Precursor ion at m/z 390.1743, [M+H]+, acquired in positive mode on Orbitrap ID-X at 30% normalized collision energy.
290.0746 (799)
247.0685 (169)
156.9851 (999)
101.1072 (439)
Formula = C21H25ClFN3O
Fragments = 290.0746 C16H14ClFNO+; 156.9851 C7H3ClFO+; 101.1072 C5H13N2+
Smiles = c1cc(C)ccc1C(CNC(=O)c1c(F)cccc1Cl)N1CCN(C)CC1
